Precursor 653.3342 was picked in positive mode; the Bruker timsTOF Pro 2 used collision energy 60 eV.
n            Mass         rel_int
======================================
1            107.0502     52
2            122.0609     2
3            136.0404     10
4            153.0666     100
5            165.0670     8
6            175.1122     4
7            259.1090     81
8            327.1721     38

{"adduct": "[2M+H]+", "formula": "C19H22N2O3", "fragments": "327.1721 C19H23N2O3+; 259.1090 C14H15N2O3+; 153.0666 C7H9N2O2+; 136.0404 C7H6NO2+; 107.0502 C7H7O+", "groups": "amide; benzene ring; pyridine", "smiles": "Cn1ccc(C(=O)NCc2ccccc2OC2CCCC2)cc1=O", "name": "N-{[2-(cyclopentyloxy)phenyl]methyl}-1-methyl-2-oxo-1,2-dihydropyridine-4-carboxamide"}
